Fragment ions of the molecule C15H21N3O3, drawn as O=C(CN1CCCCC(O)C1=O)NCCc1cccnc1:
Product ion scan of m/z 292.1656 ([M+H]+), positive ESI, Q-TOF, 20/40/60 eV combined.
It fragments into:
70.0656 86 C4H8N+
85.0651 141 C5H9O+
96.0812 59 C6H10N+
106.0655 47 C7H8N+
114.0917 828 C6H12NO+
123.0920 48 C7H11N2+
142.0866 571 C7H12NO2+
170.0816 999 C8H12NO3+
246.1605 22 C14H20N3O+
292.1660 797 C15H22N3O3+
